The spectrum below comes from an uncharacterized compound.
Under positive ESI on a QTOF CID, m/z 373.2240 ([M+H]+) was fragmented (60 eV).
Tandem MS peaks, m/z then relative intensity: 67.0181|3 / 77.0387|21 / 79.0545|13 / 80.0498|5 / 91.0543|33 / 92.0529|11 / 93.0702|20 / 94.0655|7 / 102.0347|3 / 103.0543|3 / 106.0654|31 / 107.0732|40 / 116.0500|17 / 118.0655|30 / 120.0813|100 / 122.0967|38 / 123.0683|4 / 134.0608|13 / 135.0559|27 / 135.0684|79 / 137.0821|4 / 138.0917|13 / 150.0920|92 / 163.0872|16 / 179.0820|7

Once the [M+H]+ adduct is accounted for, M = 373.2240 - 1.0073 = 372.2167 Da.
Tolerance 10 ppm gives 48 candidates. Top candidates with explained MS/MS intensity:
C13H28N10OS -0.3 ppm, 100%
C20H28N4O3 +1.6 ppm, 98%
C14H29N8O2P +4.3 ppm, 98%
Coverage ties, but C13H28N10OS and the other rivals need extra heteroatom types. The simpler C20H28N4O3 is right (+1.6 ppm; RDBE 9).
Main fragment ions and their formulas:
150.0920 C9H12NO+, loss of C11H17N3O2
135.0559 C7H7N2O+, loss of C13H22N2O2
122.0967 C8H12N+, loss of C12H17N3O3
120.0813 C8H10N+, loss of C12H19N3O3
118.0655 C8H8N+, loss of C12H21N3O3
116.0500 C8H6N+, loss of C12H23N3O3
107.0732 C7H9N+, loss of C13H20N3O3
106.0654 C7H8N+, loss of C13H21N3O3
91.0543 C7H7+, loss of C13H22N4O3
Annotation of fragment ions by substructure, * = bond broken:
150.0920 *Cc1c(C)cc(C)nc1OC
122.0967 *Cc1c(C)cc(C)nc1*
120.0813 *Cc1c(C)cc(C)nc1*
118.0655 *Cc1c(C)cc(C)nc1*
Taken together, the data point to CCn1nc2c(c1C(=O)NCc1c(C)cc(C)nc1OC)CC(C)OC2C (C20H28N4O3).
